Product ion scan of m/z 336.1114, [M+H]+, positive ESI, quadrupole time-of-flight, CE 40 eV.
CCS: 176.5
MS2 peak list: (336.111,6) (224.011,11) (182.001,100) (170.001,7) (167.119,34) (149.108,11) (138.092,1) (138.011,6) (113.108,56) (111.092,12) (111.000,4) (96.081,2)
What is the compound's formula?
C16H18ClN3O3
Translate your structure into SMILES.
n1(CCC(=O)N2CC3CNCC3C2)c(=O)oc2cc(Cl)ccc21
